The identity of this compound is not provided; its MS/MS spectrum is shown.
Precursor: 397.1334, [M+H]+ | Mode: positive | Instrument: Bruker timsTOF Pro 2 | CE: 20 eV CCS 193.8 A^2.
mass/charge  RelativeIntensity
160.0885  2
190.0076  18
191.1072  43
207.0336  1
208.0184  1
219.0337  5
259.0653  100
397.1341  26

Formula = C20H20N4O3S
Smiles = COc1ccc(C2CCCN2C(=O)c2csc(-c3ncccn3)n2)cc1OC
Name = 2-{4-[2-(3,4-dimethoxyphenyl)pyrrolidine-1-carbonyl]-1,3-thiazol-2-yl}pyrimidine
